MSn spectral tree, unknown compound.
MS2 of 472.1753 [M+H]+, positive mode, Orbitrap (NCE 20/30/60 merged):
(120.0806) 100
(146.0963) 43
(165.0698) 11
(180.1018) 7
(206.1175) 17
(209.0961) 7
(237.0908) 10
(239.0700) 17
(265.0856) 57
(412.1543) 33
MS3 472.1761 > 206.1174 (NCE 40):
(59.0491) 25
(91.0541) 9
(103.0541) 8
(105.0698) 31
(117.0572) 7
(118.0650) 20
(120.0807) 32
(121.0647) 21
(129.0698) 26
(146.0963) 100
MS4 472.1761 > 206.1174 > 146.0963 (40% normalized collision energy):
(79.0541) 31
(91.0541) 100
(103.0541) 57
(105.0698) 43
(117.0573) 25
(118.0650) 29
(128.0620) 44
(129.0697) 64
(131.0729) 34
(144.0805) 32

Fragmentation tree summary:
C28H26NO6+ -(C16H10O4)-> C12H16NO2+ -(C2H4O2)-> C10H12N+
formula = C28H25NO6
class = Phenylpropanoids and polyketides > Neoflavonoids
smiles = COC(=O)C(Cc1ccccc1)NC(=O)C(C)Oc1ccc2c(-c3ccccc3)cc(=O)oc2c1
name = EiM07-19709
